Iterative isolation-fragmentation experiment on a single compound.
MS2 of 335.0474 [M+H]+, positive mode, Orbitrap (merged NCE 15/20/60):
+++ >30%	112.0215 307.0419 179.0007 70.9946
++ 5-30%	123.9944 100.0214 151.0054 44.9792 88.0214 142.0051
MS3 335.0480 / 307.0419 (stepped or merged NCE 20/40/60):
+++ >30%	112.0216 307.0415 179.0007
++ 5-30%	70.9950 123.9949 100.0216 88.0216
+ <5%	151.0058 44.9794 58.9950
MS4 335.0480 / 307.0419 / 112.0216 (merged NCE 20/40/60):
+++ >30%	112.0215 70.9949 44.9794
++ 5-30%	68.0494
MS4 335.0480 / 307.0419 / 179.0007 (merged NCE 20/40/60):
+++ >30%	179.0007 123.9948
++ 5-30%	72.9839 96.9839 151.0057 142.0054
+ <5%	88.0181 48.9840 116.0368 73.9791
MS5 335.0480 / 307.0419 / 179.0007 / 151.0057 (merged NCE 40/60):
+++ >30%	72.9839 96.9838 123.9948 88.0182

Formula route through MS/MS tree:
C13H12ClN6OS+, minus N2 gives C13H12ClN4OS+, minus C8H6ClN3O gives C5H6NS+
Formula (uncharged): C13H11ClN6OS. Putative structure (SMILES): Cc1ncc(CNC(=O)c2ccc(-n3cnnn3)cc2Cl)s1.
